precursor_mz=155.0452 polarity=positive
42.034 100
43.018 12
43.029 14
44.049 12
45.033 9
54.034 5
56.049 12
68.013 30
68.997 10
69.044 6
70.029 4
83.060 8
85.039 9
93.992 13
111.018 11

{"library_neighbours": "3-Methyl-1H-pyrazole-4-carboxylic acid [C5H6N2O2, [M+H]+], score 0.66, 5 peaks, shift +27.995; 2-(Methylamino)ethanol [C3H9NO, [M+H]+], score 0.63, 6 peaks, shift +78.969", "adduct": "[M+H]+", "neutral_mass": "154.0378", "formula": "C6H6N2O3", "fragments": "111.018 C4H3N2O2+; 93.992 C4NO2+; 85.039 C3H5N2O+; 83.060 C4H7N2+; 69.044 C3H5N2+; 45.033 C2H5O+; 43.018 C2H3O+", "instrument": "Orbitrap ID-X", "collision_energy": "NCE 60"}
